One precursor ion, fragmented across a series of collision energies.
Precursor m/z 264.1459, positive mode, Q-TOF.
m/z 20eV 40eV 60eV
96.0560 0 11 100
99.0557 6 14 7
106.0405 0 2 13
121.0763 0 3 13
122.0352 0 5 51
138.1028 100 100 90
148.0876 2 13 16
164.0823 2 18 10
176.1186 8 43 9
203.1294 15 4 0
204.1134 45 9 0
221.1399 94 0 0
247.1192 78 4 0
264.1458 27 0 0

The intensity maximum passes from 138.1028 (C7H12N3+) at low energy to 96.0560 (C4H6N3+) at high energy.
Anyone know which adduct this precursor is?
[M+H]+
What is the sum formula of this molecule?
C12H17N5O2
Proposed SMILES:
NC(=O)NC1(C(=O)Nc2cc3n(n2)CCCC3)CC1
